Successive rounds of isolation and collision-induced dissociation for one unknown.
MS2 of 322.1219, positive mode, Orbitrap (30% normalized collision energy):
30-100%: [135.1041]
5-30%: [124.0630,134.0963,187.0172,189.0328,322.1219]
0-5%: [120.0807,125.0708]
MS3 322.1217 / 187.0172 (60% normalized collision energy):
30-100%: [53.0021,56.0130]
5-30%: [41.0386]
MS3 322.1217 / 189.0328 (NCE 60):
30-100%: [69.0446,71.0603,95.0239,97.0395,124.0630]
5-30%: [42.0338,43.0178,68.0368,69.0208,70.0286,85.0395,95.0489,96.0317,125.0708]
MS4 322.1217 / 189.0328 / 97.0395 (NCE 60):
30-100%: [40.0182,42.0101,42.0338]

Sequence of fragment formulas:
C15H20N3O3S+, minus C9H13N gives C6H7N2O3S+
C15H20N3O3S+, minus C9H11N gives C6H9N2O3S+, minus C2H4O2S gives C4H5N2O+
In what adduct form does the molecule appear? [M+H]+. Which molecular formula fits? C15H19N3O3S. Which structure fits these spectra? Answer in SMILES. Cc1cccc(N(C)S(=O)(=O)c2cnn3c2OCCC3)c1C.
